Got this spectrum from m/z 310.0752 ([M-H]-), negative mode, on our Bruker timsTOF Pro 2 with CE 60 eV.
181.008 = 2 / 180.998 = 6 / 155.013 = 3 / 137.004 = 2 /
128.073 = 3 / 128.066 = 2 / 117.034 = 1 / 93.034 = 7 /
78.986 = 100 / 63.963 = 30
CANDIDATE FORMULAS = C14H17NO5S (-0.9 ppm), C9H17F4NO4S (+3.3 ppm), C18H17NS2 (+7.2 ppm); 53 CHNOPSFCl formulas within 10 ppm
FORMULA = C14H17NO5S
PRECURSOR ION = C14H16NO5S-
FRAGMENTS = 93.034 C6H5O-; 78.986 CH3O2S-; 63.963 O2S-
SMILES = CC1(C(=O)O)CCN(C(=O)c2ccccc2S(C)(=O)=O)C1
NAME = 1-(2-methanesulfonylbenzoyl)-3-methylpyrrolidine-3-carboxylic acid
